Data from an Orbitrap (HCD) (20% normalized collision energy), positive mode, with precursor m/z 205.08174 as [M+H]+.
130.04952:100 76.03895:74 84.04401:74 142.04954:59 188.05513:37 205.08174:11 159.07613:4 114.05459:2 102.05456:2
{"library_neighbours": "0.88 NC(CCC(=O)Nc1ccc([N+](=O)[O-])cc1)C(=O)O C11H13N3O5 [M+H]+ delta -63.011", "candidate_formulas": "C7H12N2O5 (-0.8 ppm), C10H17ClS (+2.5 ppm), C13H10F2 (-2.9 ppm)", "formula": "C7H12N2O5", "fragments": "130.04952 C5H8NO3+; 84.04401 C4H6NO+; 76.03895 C2H6NO2+", "class": "Organic acids and derivatives / Carboxylic acids and derivatives", "groups": "carboxylic acid; amide; primary amine", "smiles": "NC(CCC(=O)NCC(=O)O)C(=O)O", "name": "gamma-Glu-Gly"}
